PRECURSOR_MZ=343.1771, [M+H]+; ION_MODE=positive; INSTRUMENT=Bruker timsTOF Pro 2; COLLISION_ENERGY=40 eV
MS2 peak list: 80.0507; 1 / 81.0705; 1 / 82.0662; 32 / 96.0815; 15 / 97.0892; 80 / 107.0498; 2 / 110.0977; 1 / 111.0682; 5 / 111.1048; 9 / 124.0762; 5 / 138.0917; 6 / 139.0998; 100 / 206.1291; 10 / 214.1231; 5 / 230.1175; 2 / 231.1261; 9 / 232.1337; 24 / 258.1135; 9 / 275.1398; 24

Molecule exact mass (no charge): 342.1692
Which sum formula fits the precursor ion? C18H23N4O3+
Exercise: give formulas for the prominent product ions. 275.1398 C15H19N2O3+, 232.1337 C14H18NO2+, 97.0892 C6H11N+, 96.0815 C6H10N+, 82.0662 C5H8N+
Fragment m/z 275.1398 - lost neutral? C3H4N2
Anyone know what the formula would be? C18H22N4O3
Degree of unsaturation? 10
What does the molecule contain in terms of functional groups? amide; benzene ring; piperidine; pyrazole
Name: 4-(2-oxo-2-{2-[(1H-pyrazol-1-yl)methyl]piperidin-1-yl}ethoxy)benzamide
Structure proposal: NC(=O)c1ccc(OCC(=O)N2CCCCC2Cn2cccn2)cc1
